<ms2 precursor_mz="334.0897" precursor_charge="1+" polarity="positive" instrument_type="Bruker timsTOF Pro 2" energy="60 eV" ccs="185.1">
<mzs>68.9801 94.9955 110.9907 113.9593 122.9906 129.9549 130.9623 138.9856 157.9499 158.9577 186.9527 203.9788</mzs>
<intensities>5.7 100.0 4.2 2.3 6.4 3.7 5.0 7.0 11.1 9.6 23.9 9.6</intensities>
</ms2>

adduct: [M+H]+
neutral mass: 333.0817
formula: C12H19N3O4S2
rdbe: 5
smiles: Cc1sc(C(=O)N2CCN(CCO)CC2)cc1S(N)(=O)=O
name: 5-[4-(2-hydroxyethyl)piperazine-1-carbonyl]-2-methylthiophene-3-sulfonamide
